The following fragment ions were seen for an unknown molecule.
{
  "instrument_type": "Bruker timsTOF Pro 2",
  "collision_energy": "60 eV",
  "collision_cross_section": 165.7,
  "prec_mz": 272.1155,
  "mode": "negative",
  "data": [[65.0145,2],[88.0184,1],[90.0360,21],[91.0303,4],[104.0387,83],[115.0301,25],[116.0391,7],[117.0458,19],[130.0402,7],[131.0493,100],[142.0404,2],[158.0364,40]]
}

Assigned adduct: [M-H]-. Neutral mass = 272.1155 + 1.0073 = 273.1228 Da.
Accurate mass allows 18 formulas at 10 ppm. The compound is C13H15N5O2 (+0.7 ppm, 9 rings plus double bonds).
Subformula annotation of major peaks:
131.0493 C9H7O-, loss of C4H7N5O
130.0402 C7H4N3-, loss of C6H10N2O2
90.0360 C6H4N-, loss of C7H10N4O2
Candidate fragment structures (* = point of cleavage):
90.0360 *Nc1cccc(*)c1
Result: N-[3-(1H-1,2,3,4-tetrazol-1-yl)phenyl]oxane-4-carboxamide | C13H15N5O2 | N(C(=O)C1CCOCC1)c1cccc(-n2cnnn2)c1
